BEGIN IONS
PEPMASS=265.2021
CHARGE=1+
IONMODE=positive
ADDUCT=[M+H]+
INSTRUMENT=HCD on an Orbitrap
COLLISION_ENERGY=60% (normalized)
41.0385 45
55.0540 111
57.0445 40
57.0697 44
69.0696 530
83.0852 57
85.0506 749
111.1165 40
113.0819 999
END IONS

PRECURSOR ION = C14H25N4O+
FRAGMENTS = 113.0819 C4H9N4+, 85.0506 C2H5N4+, 69.0696 C5H9+
FORMULA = C14H24N4O
RDBE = 5
GROUPS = amide
SMILES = C(C)n1cnnc1NC(=O)CC1CCCCC1(C)C
